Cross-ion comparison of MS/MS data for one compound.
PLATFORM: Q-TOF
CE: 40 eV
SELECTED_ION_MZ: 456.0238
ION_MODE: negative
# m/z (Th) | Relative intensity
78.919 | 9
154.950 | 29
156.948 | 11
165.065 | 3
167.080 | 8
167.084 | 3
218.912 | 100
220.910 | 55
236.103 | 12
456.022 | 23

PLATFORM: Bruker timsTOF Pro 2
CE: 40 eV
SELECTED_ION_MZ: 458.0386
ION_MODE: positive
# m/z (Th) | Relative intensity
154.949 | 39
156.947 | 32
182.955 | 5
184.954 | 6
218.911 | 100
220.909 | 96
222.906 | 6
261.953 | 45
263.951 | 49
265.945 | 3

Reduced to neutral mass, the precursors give 457.0311 from 456.0238 as [M-H]-; 457.0313 from 458.0386 as [M+H]+.
Best-fit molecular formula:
C17H20BrN3O5S
What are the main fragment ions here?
from the [M-H]- precursor, 236.103 C11H14N3O3-, 218.912 C6H4BrO2S-, 167.084 C8H11N2O2-, 154.950 C6H4Br-, 78.919 Br-
Structure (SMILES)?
CN(CC(=O)N1CC2(C)C(=O)NC(=O)C2(C)C1)S(=O)(=O)c1ccc(Br)cc1
